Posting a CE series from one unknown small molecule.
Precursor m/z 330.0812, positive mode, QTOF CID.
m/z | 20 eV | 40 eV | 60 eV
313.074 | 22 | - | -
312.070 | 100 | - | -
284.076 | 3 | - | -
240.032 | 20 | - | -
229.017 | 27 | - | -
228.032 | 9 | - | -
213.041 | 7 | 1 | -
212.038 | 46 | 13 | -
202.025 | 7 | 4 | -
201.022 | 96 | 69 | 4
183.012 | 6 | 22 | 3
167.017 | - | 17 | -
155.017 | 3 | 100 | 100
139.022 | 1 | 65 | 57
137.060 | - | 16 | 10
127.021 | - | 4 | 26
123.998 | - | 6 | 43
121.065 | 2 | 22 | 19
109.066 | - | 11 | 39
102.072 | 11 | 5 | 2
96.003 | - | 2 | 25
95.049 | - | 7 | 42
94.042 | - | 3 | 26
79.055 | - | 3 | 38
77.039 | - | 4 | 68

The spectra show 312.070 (C14H15FNO4S+) as the strongest signal at low energy, with 155.017 (C7H7O2S+) taking its place at high energy.
adduct	[M+H]+
fragments	312.070 C14H15FNO4S+, 240.032 C10H10NO4S+, 229.017 C9H9O5S+, 212.038 C9H10NO3S+, 201.022 C8H9O4S+, 155.017 C7H7O2S+, 137.060 C8H9O2+, 127.021 C6H7OS+
formula	C14H16FNO5S
smiles	COc1ccc(S(=O)(=O)N2CCC=C(F)C2)c(CC(=O)O)c1
name	2-{2-[(5-fluoro-1,2,3,6-tetrahydropyridin-1-yl)sulfonyl]-5-methoxyphenyl}acetic acid
